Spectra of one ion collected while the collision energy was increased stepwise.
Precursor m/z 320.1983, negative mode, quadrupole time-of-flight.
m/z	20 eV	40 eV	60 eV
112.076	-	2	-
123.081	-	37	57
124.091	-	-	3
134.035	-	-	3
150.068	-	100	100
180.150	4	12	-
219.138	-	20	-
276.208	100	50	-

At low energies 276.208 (C16H26N3O-) dominates the spectrum; 150.068 (C7H8N3O-) does so at high energies.
- Adduct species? [M-H]-
- Annotate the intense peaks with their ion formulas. 276.208 C16H26N3O-, 180.150 C10H18N3-, 150.068 C7H8N3O-
- MolecularFormula: C17H27N3O3
- Structure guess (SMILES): CC(C)Cn1ncc(NC(=O)C2(C(=O)O)CCCC2)c1C(C)C
